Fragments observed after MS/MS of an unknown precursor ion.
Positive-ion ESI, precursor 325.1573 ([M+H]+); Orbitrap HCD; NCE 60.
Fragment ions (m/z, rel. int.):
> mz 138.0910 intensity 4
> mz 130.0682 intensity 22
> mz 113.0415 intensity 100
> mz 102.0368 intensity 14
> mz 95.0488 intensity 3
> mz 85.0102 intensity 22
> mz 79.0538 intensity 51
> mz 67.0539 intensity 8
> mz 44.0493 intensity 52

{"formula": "C16H24N2O3S", "smiles": "COC1(CNC(=O)NCCOc2ccccc2)CCSCC1"}
